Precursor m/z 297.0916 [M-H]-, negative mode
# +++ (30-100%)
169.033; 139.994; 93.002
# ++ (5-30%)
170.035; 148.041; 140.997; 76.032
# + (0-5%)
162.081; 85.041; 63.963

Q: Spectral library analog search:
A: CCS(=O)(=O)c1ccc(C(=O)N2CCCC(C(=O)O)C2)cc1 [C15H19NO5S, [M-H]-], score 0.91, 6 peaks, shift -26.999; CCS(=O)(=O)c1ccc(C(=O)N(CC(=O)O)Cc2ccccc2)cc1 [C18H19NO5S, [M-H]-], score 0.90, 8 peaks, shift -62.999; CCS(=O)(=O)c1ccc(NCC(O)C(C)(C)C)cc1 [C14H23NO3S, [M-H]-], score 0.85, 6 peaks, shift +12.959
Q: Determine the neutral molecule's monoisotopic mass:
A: 298.0987
Q: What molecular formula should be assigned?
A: C13H18N2O4S
Q: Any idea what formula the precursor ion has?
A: C13H17N2O4S-
Q: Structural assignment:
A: CCS(=O)(=O)c1ccc(C(=O)NCCNC(C)=O)cc1
Q: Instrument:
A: Bruker timsTOF Pro 2
Q: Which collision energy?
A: 40 eV
Q: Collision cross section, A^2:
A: 173.7
